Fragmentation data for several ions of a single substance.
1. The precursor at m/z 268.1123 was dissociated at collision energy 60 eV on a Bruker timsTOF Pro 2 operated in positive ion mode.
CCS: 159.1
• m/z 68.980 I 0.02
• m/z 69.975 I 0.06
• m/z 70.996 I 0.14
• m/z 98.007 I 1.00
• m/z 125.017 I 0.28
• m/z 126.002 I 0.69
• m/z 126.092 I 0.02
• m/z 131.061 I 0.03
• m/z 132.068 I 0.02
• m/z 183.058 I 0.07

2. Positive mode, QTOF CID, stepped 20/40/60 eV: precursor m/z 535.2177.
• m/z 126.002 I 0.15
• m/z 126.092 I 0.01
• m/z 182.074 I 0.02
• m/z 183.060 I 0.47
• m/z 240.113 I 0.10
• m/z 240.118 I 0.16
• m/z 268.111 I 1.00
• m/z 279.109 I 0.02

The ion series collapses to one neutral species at 267.1050 from 268.1123 as [M+H]+; 267.1052 from 535.2177 as [2M+H]+.
Q: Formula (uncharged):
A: C12H17N3O2S
Q: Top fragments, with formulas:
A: from the [M+H]+ precursor, 183.058 C8H11N2OS+, 126.002 C5H4NOS+, 125.017 C5H5N2S+, 98.007 C4H4NS+
Q: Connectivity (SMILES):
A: CCC1C(=O)N(C)CCN1C(=O)c1cc(C)sn1
Q: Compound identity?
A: 3-ethyl-1-methyl-4-(5-methyl-1,2-thiazole-3-carbonyl)piperazin-2-one
